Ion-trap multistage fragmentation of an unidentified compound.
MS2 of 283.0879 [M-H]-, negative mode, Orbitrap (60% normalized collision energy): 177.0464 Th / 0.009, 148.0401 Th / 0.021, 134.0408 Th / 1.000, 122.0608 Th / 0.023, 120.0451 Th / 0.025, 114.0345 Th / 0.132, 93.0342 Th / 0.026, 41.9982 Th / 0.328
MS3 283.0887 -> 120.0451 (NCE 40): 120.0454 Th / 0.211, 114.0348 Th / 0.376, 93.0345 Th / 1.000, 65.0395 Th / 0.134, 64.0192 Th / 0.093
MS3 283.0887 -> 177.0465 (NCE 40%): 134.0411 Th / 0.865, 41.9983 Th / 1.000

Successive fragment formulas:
C16H12FN2O2- -(C9H6FNO)-> C7H6NO-
C16H12FN2O2- -(C7H6O)-> C9H6FN2O-
{"formula": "C16H13FN2O2", "smiles": "O=C(NCc1cccc(O)c1)c1cc2cc(F)ccc2[nH]1"}
